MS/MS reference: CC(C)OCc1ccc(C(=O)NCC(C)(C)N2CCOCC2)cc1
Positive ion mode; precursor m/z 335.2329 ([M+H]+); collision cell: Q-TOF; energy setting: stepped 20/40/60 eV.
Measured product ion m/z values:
#M/Z;Relative intensity
77.039;4
79.054;6
88.076;8
89.039;24
91.054;6
107.049;13
119.049;3
135.045;38
177.092;100
248.165;55
335.234;53
